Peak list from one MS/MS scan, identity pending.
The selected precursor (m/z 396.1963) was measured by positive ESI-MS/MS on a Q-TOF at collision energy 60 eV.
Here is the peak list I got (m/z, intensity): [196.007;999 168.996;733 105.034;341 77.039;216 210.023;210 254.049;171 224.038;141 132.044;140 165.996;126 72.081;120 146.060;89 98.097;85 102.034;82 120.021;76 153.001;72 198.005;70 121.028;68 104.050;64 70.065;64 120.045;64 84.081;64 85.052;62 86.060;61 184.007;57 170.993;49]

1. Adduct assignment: [M+H]+
2. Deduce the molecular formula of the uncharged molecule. C19H29N3O4S
3. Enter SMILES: CCC1CN(C)CCCN1S(=O)(=O)c1ccccc1C(=O)N1CCOCC1
